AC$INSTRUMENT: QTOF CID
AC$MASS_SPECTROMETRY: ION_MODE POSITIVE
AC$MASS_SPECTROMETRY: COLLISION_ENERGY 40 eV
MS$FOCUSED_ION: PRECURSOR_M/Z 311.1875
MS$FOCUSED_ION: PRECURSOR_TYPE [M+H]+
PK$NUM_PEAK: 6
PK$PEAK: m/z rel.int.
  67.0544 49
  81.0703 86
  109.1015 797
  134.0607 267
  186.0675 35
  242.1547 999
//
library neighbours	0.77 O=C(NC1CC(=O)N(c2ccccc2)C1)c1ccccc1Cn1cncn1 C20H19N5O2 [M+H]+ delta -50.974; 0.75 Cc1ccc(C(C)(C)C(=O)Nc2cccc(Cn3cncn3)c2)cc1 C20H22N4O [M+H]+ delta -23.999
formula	C18H22N4O
precursor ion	C18H23N4O+
smiles	C1CC2(CNC(=O)c3ccccc3Cn3cncn3)CCC1C2
